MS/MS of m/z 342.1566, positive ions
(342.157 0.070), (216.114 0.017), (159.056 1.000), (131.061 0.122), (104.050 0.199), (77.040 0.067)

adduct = [M+H]+
neutral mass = 341.1488
formula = C17H19N5O3
smiles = c1(C(=O)N2CC(C)OC(c3nnc(C)o3)C2)cc(C)cc2c[nH]nc12
name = 5-methyl-7-[(2R,6R)-2-methyl-6-(5-methyl-1,3,4-oxadiazol-2-yl)morpholine-4-carbonyl]-2H-indazole
instrument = Bruker timsTOF Pro 2
collision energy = 20/40/60 eV combined
ccs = 176.6
